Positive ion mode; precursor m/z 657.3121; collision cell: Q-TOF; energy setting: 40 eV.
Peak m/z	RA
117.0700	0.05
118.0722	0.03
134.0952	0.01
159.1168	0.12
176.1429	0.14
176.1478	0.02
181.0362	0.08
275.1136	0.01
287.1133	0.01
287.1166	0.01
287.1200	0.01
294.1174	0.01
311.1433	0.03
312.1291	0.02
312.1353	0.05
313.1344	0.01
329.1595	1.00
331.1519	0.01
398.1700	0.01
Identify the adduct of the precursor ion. [2M+H]+
Anyone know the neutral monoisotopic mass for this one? 328.1535
Molecular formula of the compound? C17H20N4O3
Major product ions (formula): 329.1595 C17H21N4O3+, 312.1353 C17H18N3O3+, 181.0362 C6H5N4O3+, 176.1429 C12H18N+, 159.1168 C12H15+, 117.0700 C9H9+
Top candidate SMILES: CCCC1c2ccccc2CCN1C(=O)c1[nH]c(=O)[nH]c(=O)c1N
What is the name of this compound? 5-amino-6-(1-propyl-1,2,3,4-tetrahydroisoquinoline-2-carbonyl)-1,2,3,4-tetrahydropyrimidine-2,4-dione
